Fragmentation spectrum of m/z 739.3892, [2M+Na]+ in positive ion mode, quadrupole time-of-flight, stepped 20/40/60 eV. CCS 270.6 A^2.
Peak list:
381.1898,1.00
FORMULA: C19H26N4O3
PRECURSOR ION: C38H52N8NaO6+
